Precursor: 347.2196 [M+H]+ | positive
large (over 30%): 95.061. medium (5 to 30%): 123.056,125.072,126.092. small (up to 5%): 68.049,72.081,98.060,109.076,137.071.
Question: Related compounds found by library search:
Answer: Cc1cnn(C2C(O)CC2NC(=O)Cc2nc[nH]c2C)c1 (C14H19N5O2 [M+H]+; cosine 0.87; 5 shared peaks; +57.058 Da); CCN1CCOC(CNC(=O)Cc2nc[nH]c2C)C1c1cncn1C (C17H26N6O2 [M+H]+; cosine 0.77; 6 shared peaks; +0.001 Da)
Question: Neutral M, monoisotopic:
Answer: 346.2117
Question: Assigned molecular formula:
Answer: C17H26N6O2
Question: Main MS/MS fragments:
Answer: 126.092 C7H12NO+, 125.072 C6H9N2O+, 123.056 C6H7N2O+, 98.060 C5H8NO+, 95.061 C5H7N2+
Question: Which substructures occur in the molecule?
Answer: amide; tertiary amine; morpholine; imidazole; pyrazole
Question: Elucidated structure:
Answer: CCN1CCOC(CNC(=O)Cc2nc[nH]c2C)C1c1ccnn1C
Question: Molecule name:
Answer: N-{[(2S,3S)-4-ethyl-3-(1-methyl-1H-pyrazol-5-yl)morpholin-2-yl]methyl}-2-(5-methyl-1H-imidazol-4-yl)acetamide
Question: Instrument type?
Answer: Bruker timsTOF Pro 2
Question: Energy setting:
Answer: 60 eV
Question: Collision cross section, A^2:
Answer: 179.8
